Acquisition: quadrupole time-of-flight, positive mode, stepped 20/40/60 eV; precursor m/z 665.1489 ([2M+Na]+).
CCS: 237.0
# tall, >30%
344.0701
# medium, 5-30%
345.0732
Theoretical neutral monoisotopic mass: 321.0797. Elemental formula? C15H11N7S. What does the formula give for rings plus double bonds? 14.
